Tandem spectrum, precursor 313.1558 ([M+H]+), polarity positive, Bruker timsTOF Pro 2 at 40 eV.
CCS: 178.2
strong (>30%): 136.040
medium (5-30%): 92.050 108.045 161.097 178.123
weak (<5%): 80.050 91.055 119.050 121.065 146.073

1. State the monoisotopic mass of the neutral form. 312.1474
2. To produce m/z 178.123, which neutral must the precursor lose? C7H5NO2
3. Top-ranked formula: C18H20N2O3
4. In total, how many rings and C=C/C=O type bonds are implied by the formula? 10
5. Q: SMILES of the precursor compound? COc1ccccc1C1CCN(C(=O)c2cncc(C)c2O)C1
